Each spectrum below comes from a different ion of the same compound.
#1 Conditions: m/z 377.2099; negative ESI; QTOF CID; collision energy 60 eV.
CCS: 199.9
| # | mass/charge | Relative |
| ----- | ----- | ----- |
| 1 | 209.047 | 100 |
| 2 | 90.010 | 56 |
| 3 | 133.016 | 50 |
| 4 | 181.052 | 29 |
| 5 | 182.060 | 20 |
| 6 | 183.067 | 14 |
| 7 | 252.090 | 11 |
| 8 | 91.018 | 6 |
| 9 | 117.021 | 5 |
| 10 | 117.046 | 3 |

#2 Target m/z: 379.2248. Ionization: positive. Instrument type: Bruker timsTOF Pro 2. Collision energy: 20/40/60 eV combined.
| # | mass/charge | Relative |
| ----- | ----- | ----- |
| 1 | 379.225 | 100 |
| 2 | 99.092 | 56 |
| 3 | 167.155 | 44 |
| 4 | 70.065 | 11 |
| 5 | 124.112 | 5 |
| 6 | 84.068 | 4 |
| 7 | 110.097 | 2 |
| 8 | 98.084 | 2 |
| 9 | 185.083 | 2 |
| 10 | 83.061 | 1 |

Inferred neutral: 378.2172 from 377.2099 as [M-H]-; 378.2175 from 379.2248 as [M+H]+
Neutral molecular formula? C21H26N6O. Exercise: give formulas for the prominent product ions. from the [M+H]+ precursor, 167.155 C10H19N2+, 124.112 C8H14N+, 99.092 C5H11N2+, 84.068 C4H8N2+, 70.065 C4H8N+. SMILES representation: N#Cc1cnn(-c2ccccc2)c1NC(=O)CN1CCN(C2CCCC2)CC1. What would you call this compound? N-(4-cyano-1-phenyl-1H-pyrazol-5-yl)-2-(4-cyclopentylpiperazin-1-yl)acetamide.
